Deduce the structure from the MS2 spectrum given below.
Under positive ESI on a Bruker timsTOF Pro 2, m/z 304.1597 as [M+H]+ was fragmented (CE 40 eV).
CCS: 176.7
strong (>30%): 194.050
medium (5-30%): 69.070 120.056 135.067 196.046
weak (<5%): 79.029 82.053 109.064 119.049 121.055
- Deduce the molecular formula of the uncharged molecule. C15H21N5S
- SMILES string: Cn1c(SCC2CCCCCC2)nnc1-c1cnccn1
